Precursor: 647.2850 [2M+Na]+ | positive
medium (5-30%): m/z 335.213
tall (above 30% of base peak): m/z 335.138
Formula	C18H20N2O3
Fragments	335.138 C18H20N2NaO3+
Instrument	Bruker timsTOF Pro 2
Collision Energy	20/40/60 eV combined
Ccs	255.8
